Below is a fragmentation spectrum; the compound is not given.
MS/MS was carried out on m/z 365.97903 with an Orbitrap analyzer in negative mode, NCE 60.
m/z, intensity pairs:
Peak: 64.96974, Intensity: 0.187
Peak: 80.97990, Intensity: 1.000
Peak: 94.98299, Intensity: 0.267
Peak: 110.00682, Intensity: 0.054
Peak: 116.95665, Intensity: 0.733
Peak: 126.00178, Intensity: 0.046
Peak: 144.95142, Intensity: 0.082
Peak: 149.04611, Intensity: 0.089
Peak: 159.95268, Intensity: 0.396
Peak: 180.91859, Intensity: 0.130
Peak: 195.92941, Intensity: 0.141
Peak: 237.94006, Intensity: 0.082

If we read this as [M+Cl]-, the neutral should be 365.97903 - 34.9694 = 331.0096 Da.
Elemental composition C13H14ClNO3S2 (-2.2 ppm, RDBE 7), picked from 44 formulas within 5 ppm.
Assign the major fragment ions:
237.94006 C6H5ClNO3S2-, loss of C7H9Cl
195.92941 C4H3ClNO2S2-, loss of C9H11ClO
180.91859 C4H2ClO2S2-, loss of C9H12ClNO
159.95268 C4H2NO2S2-, loss of C9H12Cl2O
116.95665 C4H2ClS-, loss of C9H12ClNO3S
80.97990 C4HS-, loss of C9H13Cl2NO3S
64.96974 HO2S-, loss of C13H13Cl2NOS
Fragment-to-structure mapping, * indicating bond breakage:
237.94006 *C(O)CNS(=O)(=O)c1ccc(Cl)s1
195.92941 *NS(=O)(=O)c1ccc(Cl)s1
180.91859 *S(=O)(=O)c1ccc(Cl)s1
159.95268 *NS(=O)(=O)c1ccc(*)s1
Structure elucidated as O=S(=O)(NCC(O)Cc1ccccc1)c1ccc(Cl)s1; its formula is C13H14ClNO3S2.
The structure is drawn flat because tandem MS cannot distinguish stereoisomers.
